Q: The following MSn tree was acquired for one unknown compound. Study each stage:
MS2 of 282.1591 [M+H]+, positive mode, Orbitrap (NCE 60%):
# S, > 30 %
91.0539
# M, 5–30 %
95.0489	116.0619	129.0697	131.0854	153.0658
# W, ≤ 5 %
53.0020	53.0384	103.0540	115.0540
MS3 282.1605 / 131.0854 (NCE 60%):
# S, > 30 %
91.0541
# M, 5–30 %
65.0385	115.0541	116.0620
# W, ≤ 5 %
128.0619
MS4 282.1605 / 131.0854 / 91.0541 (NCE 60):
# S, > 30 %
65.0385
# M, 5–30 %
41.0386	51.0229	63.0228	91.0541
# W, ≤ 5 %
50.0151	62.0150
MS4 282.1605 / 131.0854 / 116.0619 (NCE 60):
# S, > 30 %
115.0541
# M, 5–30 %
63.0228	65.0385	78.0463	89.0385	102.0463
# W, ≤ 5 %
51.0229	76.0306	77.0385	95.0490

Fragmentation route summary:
C17H20N3O+, minus C7H9N3O gives C10H11+, minus C3H4 gives C7H7+
C17H20N3O+, minus C7H9N3O gives C10H11+, minus CH3 gives C9H8+
Question: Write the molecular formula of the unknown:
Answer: C17H19N3O
Question: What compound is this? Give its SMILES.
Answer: O=C(NC(c1ccccc1)C1CC1)c1cc(C2CC2)[nH]n1
